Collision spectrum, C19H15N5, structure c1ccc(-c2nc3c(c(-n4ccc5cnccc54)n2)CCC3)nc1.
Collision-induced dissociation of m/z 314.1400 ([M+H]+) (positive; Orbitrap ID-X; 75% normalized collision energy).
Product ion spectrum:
mz <- c(314.1416, 312.1257, 273.1147, 210.1032, 208.0875, 196.0873, 194.0717, 183.0922, 169.0763, 168.0686, 157.0762, 156.0683, 155.0605, 119.0603, 105.0446, 96.0443, 92.0494, 78.0337, 65.0385, 51.0229)
intensity <- c(5, 3, 4, 8, 3, 45, 4, 4, 19, 3, 4, 16, 3, 4, 19, 100, 6, 38, 21, 6)
assignment <- c("C19H16N5+", NA, NA, NA, NA, "C12H10N3+", "C12H8N3+", NA, NA, "C11H8N2+", NA, NA, NA, "C7H7N2+", NA, NA, NA, "C5H4N+", NA, NA)
